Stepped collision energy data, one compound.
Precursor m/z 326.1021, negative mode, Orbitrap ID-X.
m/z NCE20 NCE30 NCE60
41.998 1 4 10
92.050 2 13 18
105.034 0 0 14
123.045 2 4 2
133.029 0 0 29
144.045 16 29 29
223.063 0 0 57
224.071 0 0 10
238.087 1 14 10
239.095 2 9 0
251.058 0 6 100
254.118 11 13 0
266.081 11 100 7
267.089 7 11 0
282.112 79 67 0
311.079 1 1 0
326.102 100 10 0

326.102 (C18H16NO5-) is most intense at low collision energy but is overtaken by 251.058 (C15H9NO3-) at high collision energy.
Q: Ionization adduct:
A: [M-H]-
Q: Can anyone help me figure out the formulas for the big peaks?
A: 282.112 C17H16NO3-, 267.089 C16H13NO3-, 266.081 C16H12NO3-, 254.118 C16H16NO2-, 251.058 C15H9NO3-, 238.087 C15H12NO2-, 144.045 C9H6NO-, 133.029 C8H5O2-
Q: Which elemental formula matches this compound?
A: C18H17NO5
Q: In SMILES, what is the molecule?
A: COc1ccc(C=CC(=O)Nc2ccccc2C(=O)O)cc1OC
Q: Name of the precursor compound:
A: tranilast
